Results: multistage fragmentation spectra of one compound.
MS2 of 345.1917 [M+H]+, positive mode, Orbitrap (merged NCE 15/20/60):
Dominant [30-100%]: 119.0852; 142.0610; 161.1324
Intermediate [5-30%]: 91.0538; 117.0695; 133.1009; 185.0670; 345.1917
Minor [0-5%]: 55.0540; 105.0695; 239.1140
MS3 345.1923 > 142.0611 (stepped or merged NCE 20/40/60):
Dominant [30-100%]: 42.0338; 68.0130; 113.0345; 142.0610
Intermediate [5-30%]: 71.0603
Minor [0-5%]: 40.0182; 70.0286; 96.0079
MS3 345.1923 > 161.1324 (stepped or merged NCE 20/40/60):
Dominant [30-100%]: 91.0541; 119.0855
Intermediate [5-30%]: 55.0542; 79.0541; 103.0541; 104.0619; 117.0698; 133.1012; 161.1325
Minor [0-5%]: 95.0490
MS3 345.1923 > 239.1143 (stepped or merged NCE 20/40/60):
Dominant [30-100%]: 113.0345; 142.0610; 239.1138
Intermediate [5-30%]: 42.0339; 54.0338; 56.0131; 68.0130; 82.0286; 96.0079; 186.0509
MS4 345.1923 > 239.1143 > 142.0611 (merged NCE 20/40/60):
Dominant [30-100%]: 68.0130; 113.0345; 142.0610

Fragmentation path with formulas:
C18H25N4O3+ -(C13H17NO)-> C5H8N3O2+
C18H25N4O3+ -(C6H8N4O3)-> C12H17+
C18H25N4O3+ -(C8H10)-> C10H15N4O3+ -(C5H7NO)-> C5H8N3O2+
1. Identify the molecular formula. C18H24N4O3
2. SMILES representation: CCc1ccc(C(NC(=O)N2CC3(C2)NC(=O)NC3=O)C(C)C)cc1
